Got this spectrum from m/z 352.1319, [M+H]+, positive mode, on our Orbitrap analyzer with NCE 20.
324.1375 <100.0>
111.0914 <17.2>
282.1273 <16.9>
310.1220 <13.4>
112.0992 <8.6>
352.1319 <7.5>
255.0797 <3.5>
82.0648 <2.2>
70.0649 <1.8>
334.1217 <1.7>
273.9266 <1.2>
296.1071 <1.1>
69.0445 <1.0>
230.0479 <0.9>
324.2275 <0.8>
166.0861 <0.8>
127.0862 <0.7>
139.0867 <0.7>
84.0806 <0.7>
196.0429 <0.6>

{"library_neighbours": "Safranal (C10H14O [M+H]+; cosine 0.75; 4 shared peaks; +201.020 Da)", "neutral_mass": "351.1253", "formula": "C16H21N3O4S", "precursor_ion": "C16H22N3O4S+", "fragments": "324.1375 C15H22N3O3S+, 282.1273 C13H20N3O2S+, 111.0914 C6H11N2+", "smiles": "CC(=O)Nc1cc(S(=O)(=O)N2CCN(C3CC3)C(=O)C2)ccc1C"}
